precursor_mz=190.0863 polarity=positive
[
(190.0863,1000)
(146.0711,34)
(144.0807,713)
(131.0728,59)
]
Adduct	[M+H]+
Neutral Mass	189.0790
Formula	C11H11NO2
Fragments	144.0807 C10H10N+, 131.0728 C9H9N+
Rdbe	7
Smiles	Cc1cc2ccccc2n1CC(=O)O
Instrument	Orbitrap ID-X
Collision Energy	NCE 20
